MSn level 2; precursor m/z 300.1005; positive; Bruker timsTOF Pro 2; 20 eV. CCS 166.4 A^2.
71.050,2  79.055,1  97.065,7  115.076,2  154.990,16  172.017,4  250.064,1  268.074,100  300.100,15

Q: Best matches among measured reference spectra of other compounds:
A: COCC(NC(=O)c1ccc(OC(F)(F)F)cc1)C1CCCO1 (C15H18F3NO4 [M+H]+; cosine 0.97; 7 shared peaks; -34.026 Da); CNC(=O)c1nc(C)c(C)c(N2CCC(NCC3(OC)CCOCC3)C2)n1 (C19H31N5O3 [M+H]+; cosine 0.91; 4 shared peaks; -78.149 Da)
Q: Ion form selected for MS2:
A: [M+H]+
Q: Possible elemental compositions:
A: C15H14ClN5 (-1.8 ppm), C14H18ClNO4 (+2.6 ppm), C18H12F3N (+3.5 ppm), C12H15ClFN5O (-5.7 ppm), C14H19Cl2N3 (-8.0 ppm); 43 CHNOPSFCl formulas within 10 ppm
Q: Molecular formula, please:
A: C14H18ClNO4
Q: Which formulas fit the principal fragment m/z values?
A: 268.074 C13H15ClNO3+, 172.017 C7H7ClNO2+, 154.990 C7H4ClO2+, 97.065 C6H9O+
Q: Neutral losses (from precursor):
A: CH4O (methanol) to 268.074
Q: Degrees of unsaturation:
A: 6
Q: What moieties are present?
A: amide, phenol, methoxy, benzene ring, aryl chloride
Q: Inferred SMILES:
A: COCC(NC(=O)c1ccc(Cl)c(O)c1)C1CCCO1
